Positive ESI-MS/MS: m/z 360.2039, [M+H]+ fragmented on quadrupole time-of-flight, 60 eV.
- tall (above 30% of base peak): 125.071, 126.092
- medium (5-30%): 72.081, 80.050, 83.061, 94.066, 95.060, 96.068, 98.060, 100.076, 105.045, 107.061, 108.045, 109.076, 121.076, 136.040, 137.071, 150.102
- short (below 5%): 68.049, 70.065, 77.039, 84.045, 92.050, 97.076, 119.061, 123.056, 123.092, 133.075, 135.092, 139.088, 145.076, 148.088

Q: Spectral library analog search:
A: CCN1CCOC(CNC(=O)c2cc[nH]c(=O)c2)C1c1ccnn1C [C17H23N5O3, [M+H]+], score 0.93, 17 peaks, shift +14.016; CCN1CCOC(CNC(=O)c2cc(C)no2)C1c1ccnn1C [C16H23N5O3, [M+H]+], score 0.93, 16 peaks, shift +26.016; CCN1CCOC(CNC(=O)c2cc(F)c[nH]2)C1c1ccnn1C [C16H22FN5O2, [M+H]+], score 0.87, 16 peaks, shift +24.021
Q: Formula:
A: C18H25N5O3
Q: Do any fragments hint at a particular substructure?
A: 100.076 = methylene-morpholinium
Q: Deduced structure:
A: CCN1CCOC(CNC(=O)c2cc(C3CC3)no2)C1c1ccnn1C
